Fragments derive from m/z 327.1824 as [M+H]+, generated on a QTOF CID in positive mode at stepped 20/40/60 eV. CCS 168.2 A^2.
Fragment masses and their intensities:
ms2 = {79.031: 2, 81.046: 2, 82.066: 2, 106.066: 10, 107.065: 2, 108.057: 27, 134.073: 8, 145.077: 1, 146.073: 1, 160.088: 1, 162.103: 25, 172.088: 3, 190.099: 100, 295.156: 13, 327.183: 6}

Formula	C18H22N4O2
Smiles	COCc1ccc(NC(=O)C2CCN(c3cnccn3)CC2)cc1
Name	N-[4-(methoxymethyl)phenyl]-1-(pyrazin-2-yl)piperidine-4-carboxamide
